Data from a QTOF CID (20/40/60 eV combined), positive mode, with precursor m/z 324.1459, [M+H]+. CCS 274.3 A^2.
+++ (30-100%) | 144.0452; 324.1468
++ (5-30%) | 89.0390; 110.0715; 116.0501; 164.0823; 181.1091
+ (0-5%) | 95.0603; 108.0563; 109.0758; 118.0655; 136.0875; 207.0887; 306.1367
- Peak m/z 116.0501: C8H6N+
- Loss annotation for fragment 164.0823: C9H8N2O
- Which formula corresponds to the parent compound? C17H17N5O2
- Proposed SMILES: Cn1cc(N2CCC(NC(=O)c3cc4ccccc4[nH]3)C2=O)cn1
- Identified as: N-[1-(1-methyl-1H-pyrazol-4-yl)-2-oxopyrrolidin-3-yl]-1H-indole-2-carboxamide
